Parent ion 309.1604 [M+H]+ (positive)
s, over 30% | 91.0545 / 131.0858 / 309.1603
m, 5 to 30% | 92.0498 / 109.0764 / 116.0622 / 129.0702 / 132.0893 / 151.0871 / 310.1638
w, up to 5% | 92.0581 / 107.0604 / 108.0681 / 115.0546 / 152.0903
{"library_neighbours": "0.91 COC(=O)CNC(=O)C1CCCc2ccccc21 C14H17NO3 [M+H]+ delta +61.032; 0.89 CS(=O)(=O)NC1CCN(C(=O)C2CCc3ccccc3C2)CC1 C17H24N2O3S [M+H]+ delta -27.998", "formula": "C19H20N2O2", "smiles": "CC(=O)Nc1ccc(NC(=O)C2CCCc3ccccc32)cc1", "instrument": "Bruker timsTOF Pro 2", "collision_energy": "stepped 20/40/60 eV", "ccs": "178.1"}
